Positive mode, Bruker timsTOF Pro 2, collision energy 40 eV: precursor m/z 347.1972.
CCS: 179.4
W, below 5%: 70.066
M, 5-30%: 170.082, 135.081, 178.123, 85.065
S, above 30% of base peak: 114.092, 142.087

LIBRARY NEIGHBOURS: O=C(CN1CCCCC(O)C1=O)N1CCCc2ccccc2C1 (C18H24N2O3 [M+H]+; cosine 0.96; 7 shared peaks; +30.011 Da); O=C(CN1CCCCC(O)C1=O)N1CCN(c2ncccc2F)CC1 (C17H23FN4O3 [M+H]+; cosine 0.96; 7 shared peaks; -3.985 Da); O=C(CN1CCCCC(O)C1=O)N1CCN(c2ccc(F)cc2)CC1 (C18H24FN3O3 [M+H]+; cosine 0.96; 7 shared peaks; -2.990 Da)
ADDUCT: [M+H]+
FORMULA: C19H26N2O4
SMILES: COc1ccc2c(c1)N(C(=O)CN1CCCCC(O)C1=O)CCCC2
